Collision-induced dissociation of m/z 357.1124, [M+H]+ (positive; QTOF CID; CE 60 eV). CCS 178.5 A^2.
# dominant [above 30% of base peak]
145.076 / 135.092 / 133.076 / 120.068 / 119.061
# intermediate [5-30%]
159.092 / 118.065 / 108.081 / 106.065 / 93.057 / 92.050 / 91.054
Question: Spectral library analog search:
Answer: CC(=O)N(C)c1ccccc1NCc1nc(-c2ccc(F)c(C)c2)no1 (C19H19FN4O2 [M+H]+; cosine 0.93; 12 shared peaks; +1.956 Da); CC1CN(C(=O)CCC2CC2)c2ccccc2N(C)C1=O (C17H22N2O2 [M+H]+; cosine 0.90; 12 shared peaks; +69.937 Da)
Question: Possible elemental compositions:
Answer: C24H12N4 (-3.0 ppm), C18H17ClN4O2 (+3.1 ppm), C12H18F2N2O8 (+5.6 ppm), C21H13FN4O (-6.2 ppm), C20H20O4S (-8.7 ppm); 106 CHNOPSFCl formulas within 10 ppm
Question: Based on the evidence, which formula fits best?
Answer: C18H17ClN4O2
Question: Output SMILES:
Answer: CC(=O)N(C)c1ccccc1NCc1nc(-c2cccc(Cl)c2)no1
Question: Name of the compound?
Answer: N-[2-({[3-(3-chlorophenyl)-1,2,4-oxadiazol-5-yl]methyl}amino)phenyl]-N-methylacetamide
